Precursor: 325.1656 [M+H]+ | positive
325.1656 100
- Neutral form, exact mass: 324.1586
- Identify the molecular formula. C18H20N4O2
- What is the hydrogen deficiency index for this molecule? 11
- Instrument: Orbitrap ID-X
- Which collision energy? NCE 20%
